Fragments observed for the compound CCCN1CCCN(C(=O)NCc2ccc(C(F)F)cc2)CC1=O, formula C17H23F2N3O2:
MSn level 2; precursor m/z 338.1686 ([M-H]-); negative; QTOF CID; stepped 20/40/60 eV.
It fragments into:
97.004   0.17, 134.041   0.13, 141.023   0.06, 142.029   0.07, 142.033   0.04, 162.036   0.15, 182.043   0.07, 238.055   0.65, 318.162   0.09, 338.169   1.00
Collision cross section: 183.7
